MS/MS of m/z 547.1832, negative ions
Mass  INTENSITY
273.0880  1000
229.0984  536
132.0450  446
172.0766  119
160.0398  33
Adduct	[2M-H]-
Neutral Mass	274.0954
Formula	C14H14N2O4
Smiles	Cc1ccc2oc(C(=O)N3CCCC3C(=O)O)cc2n1
Instrument	Bruker timsTOF Pro 2
Collision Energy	20/40/60 eV combined
Ccs	278.2
